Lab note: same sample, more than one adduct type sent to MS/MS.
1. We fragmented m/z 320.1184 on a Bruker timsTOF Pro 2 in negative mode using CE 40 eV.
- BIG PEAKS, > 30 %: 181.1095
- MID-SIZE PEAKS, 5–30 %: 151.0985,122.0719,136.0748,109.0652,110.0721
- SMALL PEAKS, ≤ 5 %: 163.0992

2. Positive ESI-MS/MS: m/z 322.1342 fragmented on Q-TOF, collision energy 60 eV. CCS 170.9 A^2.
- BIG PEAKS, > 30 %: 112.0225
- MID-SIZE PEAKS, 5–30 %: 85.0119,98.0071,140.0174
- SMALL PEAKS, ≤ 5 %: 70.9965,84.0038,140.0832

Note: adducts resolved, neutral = 321.1257 from 320.1184 as [M-H]-; 321.1269 from 322.1342 as [M+H]+.
What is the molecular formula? C14H19N5O2S. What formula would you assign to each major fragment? from the [M-H]- precursor, 181.1095 C8H13N4O-; 151.0985 C7H11N4-; 122.0719 C6H8N3-; 110.0721 C5H8N3-. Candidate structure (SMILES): CCc1n[nH]c(C2CN(C(=O)CCc3cscn3)CCO2)n1.
